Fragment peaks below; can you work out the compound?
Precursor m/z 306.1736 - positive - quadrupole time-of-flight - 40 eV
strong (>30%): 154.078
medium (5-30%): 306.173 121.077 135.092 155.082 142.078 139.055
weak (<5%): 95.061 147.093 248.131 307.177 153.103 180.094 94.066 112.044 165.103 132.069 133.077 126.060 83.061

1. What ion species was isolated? [M+H]+
2. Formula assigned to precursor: C15H21FN5O+
3. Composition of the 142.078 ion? C6H9FN3+
4. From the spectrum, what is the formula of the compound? C15H20FN5O
5. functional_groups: alcohol, aniline nitrogen, pyrrolidine, pyrazole, pyrimidine, aryl fluoride
6. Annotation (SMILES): CCc1ncnc(N2CC(CO)C(c3cnn(C)c3)C2)c1F
